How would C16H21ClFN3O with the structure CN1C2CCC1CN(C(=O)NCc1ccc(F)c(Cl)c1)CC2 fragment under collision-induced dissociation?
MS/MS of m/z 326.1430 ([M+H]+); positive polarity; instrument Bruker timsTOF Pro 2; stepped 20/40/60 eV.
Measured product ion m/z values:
167.1185 100 C9H15N2O+
326.1440 77 C16H22ClFN3O+
111.0558 16 C5H7N2O+
143.0066 9 C7H5ClF+
99.0557 9 C4H7N2O+
125.0715 9
113.0714 8 C5H9N2O+
141.1394 8 C8H17N2+
81.0699 8 C6H9+
98.0967 6 C6H12N+
79.0543 6 C6H7+
152.0951 5
